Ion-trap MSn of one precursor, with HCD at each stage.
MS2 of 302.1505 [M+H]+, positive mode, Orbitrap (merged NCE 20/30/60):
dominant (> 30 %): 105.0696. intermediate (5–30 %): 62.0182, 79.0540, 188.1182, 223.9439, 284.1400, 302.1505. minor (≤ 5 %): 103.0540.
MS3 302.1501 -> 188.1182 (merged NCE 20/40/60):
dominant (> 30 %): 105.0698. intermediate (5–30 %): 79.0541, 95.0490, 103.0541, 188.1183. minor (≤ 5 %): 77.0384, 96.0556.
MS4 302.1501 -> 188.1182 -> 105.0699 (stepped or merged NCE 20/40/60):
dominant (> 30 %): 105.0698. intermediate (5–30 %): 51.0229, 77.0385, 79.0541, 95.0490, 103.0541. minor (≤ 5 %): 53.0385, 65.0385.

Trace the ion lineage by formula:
C16H20N3O3+ -(C5H6O3)-> C11H14N3+ -(C3H5N3)-> C8H9+
{"formula": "C16H19N3O3", "smiles": "Cc1ccccc1Cn1ccc(NC(=O)CCCC(=O)O)n1"}
